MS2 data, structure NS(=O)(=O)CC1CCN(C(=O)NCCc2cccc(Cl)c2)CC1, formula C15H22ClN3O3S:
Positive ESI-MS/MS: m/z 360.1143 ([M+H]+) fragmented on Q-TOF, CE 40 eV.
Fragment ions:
peak_mz, height, Ion
116.093, 15, C5H12N2O+
179.085, 100, C6H15N2O2S+
228.038, 10, 
283.012, 15, 
303.045, 4, 
CCS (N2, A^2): 254.9
